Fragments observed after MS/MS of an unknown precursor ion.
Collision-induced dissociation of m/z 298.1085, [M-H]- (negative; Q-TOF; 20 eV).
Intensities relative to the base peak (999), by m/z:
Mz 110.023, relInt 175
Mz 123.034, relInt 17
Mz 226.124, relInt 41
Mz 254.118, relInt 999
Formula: C17H17NO4
Groups: carboxylic acid; amide; benzene ring; pyrrolidine; furan
Smiles: O=C(O)c1ccc(C(=O)N2CCCC2Cc2ccccc2)o1
Name: 5-(2-benzylpyrrolidine-1-carbonyl)furan-2-carboxylic acid
